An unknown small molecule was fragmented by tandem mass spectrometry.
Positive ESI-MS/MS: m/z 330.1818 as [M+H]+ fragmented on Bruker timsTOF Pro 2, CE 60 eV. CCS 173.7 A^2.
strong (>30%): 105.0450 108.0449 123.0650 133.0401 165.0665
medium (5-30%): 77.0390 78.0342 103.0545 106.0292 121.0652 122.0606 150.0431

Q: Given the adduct [M+H]+, what is the neutral mass? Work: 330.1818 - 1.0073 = 329.1745 Da.
Even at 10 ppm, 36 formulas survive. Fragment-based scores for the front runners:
C18H23N3O3 +1.8 ppm, 94%
C12H24N7O2P +4.9 ppm, 94%
C11H20FN9O2 +6.5 ppm, 94%
Equal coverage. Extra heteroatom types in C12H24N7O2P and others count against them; C18H23N3O3 stands (+1.8 ppm, RDBE 9).
Proposed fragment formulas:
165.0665 C8H9N2O2+, loss of C10H15NO
150.0431 C7H6N2O2+, loss of C11H18NO
133.0401 C7H5N2O+, loss of C11H19NO2
108.0449 C6H6NO+, loss of C12H18N2O2
105.0450 C6H5N2+, loss of C12H19NO3
Possible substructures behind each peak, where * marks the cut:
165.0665 *C(=O)NCc1ccc(OC)nc1
150.0431 *Oc1ccc(CNC(*)=O)cn1
133.0401 *C(=O)NCc1ccc(*)nc1
108.0449 *c1ccc(OC)nc1
Confirmed: CCOc1cccc(C(C)NC(=O)NCc2ccc(OC)nc2)c1 (C18H23N3O3).
